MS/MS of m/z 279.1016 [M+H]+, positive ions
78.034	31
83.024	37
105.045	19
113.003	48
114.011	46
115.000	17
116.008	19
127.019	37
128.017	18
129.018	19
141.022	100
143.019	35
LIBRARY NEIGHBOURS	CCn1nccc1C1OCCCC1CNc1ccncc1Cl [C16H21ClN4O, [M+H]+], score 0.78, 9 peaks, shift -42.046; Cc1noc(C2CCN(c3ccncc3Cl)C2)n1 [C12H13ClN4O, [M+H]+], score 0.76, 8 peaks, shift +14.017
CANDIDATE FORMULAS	C9H16FN4O3P (-0.3 ppm), C8H12F2N6O3 (+1.5 ppm), C13H15ClN4O (+3.2 ppm), C15H15FO4 (-4.0 ppm), C14H10N6O (+9.8 ppm); 34 CHNOPSFCl formulas within 10 ppm
FORMULA	C13H15ClN4O
SMILES	Cc1noc(C2CCN(c3ccncc3Cl)CC2)n1
NAME	3-chloro-4-[4-(3-methyl-1,2,4-oxadiazol-5-yl)piperidin-1-yl]pyridine
INSTRUMENT	Bruker timsTOF Pro 2
COLLISION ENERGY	60 eV
CCS	163.8
